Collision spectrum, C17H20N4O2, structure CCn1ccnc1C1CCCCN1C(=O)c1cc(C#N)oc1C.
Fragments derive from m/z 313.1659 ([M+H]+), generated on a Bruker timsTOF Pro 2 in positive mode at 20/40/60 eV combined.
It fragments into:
313.166:999
134.024:899
163.124:160
97.076:127
135.092:112
230.093:87
121.076:78
84.081:62
107.061:48
81.045:37
217.097:35
82.052:34
111.092:34
69.045:34
119.061:32
109.076:27
